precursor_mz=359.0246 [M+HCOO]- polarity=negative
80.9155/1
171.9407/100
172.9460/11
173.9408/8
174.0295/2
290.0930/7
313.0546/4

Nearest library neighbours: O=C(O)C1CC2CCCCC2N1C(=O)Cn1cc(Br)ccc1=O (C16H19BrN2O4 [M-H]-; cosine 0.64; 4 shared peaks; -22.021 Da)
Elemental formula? C12H15BrN2O3
In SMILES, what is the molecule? COC(=O)CN1CCC(Oc2cncc(Br)c2)C1
MS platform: Bruker timsTOF Pro 2
Collision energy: stepped 20/40/60 eV
Collision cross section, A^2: 176.6
